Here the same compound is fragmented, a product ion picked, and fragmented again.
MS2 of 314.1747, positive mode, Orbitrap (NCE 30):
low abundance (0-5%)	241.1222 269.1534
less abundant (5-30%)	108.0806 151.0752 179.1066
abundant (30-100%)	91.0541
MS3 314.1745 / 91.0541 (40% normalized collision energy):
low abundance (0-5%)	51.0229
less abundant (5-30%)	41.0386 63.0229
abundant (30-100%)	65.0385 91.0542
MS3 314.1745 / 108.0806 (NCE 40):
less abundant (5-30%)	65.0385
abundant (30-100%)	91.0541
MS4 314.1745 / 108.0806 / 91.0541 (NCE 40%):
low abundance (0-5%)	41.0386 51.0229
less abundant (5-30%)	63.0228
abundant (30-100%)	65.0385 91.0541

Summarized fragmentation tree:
C19H24NO3+, minus C12H17NO3 gives C7H7+
C19H24NO3+, minus C12H14O3 gives C7H10N+, minus H3N gives C7H7+
Adduct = [M+H]+
Formula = C19H23NO3
Smiles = CCOc1ccc(CC(=O)NCc2ccccc2)cc1OCC
